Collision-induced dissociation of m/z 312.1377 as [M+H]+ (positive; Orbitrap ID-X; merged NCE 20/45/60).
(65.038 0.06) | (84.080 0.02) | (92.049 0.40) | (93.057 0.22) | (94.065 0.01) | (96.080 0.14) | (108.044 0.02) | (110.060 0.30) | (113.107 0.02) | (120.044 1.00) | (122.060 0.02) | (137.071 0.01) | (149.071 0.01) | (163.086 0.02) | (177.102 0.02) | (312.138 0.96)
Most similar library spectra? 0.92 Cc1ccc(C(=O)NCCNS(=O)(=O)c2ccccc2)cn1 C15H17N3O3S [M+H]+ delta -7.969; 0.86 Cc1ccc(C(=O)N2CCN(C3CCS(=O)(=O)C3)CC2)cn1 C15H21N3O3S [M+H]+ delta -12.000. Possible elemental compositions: C14H21N3O3S (+0.2 ppm), C22H17NO (-1.9 ppm), C8H22N7O2PS (+3.5 ppm); 15 CHNOPSFCl formulas within 5 ppm. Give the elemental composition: C14H21N3O3S. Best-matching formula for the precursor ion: C14H22N3O3S+. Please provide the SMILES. Cc1ncccc1C(=O)NCC1CCN(S(C)(=O)=O)CC1.
